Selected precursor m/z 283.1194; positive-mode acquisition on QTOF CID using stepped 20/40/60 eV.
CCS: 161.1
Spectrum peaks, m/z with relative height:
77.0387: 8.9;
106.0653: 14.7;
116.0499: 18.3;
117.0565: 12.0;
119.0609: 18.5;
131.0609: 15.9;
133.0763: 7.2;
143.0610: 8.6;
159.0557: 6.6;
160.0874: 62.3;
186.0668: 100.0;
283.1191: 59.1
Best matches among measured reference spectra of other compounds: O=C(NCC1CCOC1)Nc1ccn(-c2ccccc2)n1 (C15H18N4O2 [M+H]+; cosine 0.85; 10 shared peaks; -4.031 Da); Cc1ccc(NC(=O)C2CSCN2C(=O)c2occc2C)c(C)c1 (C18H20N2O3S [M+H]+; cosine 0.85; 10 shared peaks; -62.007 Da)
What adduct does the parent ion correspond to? [M+H]+
Which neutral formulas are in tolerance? C15H14N4O2 (+1.6 ppm), C12H18ClF3N2 (+3.8 ppm), C9H19ClN4O4 (+9.4 ppm); 26 CHNOPSFCl formulas within 10 ppm
Proposed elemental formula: C15H14N4O2
Proposed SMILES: Cc1cc(CC(=O)Nc2ccnn2-c2ccccc2)no1
